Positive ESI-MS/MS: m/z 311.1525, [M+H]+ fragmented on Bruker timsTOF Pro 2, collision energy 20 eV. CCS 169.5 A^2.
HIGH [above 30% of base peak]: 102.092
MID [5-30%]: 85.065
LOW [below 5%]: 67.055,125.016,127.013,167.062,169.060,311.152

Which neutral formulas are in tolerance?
C16H23ClN2O2 (+1.3 ppm), C14H28ClO3P (-4.0 ppm), C22H18N2 (-5.7 ppm); 32 CHNOPSFCl formulas within 10 ppm
Formula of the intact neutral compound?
C16H23ClN2O2
Is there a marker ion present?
125.016 = chlorobenzyl
Degrees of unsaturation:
6
Candidate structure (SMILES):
CC(C)C(NC(=O)NC1CCOCC1)c1ccccc1Cl
